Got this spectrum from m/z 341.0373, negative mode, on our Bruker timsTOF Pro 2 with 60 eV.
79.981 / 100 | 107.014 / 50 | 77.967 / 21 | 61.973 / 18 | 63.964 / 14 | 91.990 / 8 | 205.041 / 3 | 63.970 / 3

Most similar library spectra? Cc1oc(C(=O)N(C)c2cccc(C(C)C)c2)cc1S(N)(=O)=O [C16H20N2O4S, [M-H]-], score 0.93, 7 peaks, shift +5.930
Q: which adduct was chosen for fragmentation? [M-H]-
Neutral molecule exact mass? 342.0441
Which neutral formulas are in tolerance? C8H14ClF3N2O7 (+1.2 ppm), C14H13Cl2FN4O (-1.4 ppm), C14H15ClN2O4S (+1.4 ppm), C11H14F3N2O3PS (+9.0 ppm), C9H13ClF2N6O2S (-9.2 ppm); 131 CHNOPSFCl formulas within 10 ppm
So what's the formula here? C14H15ClN2O4S
Main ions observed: 107.014 C6H3O2-, 79.981 H2NO2S-, 77.967 NO2S-, 63.964 O2S-
Functional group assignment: amide, sulfonamide, benzene ring, furan, aryl chloride
Which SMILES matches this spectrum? Cc1ccc(N(C)C(=O)c2cc(S(N)(=O)=O)c(C)o2)cc1Cl
